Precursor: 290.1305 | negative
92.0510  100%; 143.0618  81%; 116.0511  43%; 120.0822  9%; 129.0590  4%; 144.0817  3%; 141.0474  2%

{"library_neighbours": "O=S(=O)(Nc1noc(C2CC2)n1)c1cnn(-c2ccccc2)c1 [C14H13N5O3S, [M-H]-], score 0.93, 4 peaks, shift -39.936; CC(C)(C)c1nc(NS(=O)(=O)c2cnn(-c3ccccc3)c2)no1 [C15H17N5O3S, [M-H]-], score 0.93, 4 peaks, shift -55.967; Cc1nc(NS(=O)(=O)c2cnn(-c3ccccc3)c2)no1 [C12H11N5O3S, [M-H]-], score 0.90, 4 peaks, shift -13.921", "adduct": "[M-H]-", "neutral_mass": "291.1372", "candidate_formulas": "C10H19ClFN7 (+1.1 ppm), C18H17N3O (+2.1 ppm), C10H18F5N3O (+2.7 ppm), C13H23FNO3P (-7.5 ppm), C7H19F2N5O5 (+8.1 ppm); 21 CHNOPSFCl formulas within 10 ppm", "formula": "C18H17N3O", "fragments": "143.0618 C9H7N2-, 116.0511 C8H6N-, 92.0510 C6H6N-", "groups": "amide, benzene ring, pyrazole", "smiles": "CCc1ccccc1NC(=O)c1cnn(-c2ccccc2)c1", "instrument": "Bruker timsTOF Pro 2", "collision_energy": "40 eV", "ccs": "175.4"}
